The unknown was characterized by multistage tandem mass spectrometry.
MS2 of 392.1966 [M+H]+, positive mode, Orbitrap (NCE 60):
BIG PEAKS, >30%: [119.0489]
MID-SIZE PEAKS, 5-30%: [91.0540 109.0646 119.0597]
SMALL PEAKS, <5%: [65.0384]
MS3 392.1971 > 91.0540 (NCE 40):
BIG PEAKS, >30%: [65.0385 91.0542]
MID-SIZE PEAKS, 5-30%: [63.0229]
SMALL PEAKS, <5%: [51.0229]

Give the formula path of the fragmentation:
C23H26N3O3+ -(C16H19N3O3)-> C7H7+
formula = C23H25N3O3
smiles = Cc1ccc(C(=O)N2CCC(NC(=O)Cc3ccc4c(c3)NC(=O)C4)CC2)cc1
